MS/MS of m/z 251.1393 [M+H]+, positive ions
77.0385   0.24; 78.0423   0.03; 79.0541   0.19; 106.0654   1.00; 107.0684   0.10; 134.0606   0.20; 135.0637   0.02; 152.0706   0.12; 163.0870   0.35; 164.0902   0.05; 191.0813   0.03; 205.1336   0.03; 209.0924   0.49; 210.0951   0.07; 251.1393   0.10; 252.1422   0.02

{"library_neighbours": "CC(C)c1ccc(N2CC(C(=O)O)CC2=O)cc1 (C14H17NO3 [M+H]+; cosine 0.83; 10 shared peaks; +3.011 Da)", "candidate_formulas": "C13H18N2O3 (+1.1 ppm), C8H19ClN6O (+4.5 ppm), C7H19N6O2P (+5.2 ppm); 10 CHNOPSFCl formulas within 10 ppm", "formula": "C13H18N2O3", "fragments": "209.0924 C10H13N2O3+, 205.1336 C12H17N2O+, 163.0870 C9H11N2O+, 134.0606 C8H8NO+, 106.0654 C7H8N+, 77.0385 C6H5+", "groups": "carboxylic acid, amide, pyridine", "smiles": "CCc1ccnc(C(=O)N(CC(=O)O)C(C)C)c1", "instrument": "Bruker timsTOF Pro 2", "collision_energy": "20/40/60 eV combined", "ccs": "157.1"}
